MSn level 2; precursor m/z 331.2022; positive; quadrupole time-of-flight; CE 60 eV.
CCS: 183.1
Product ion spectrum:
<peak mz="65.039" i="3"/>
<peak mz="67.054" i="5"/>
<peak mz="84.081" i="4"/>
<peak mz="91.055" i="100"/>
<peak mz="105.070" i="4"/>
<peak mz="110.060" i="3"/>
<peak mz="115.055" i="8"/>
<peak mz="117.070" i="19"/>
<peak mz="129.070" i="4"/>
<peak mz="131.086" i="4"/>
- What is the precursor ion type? [M+H]+
- Formulas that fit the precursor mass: C11H28ClFN6O2 (+0.9 ppm), C19H26N2O3 (+1.8 ppm), C17H31O4P (-3.2 ppm), C13H28F2N2O5 (-5.2 ppm), C19H29ClF2 (+7.1 ppm); 26 CHNOPSFCl formulas within 10 ppm
- Neutral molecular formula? C19H26N2O3
- Molecular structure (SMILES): O=C(O)C1CCN(C(=O)N2CCC(Cc3ccccc3)CC2)CC1
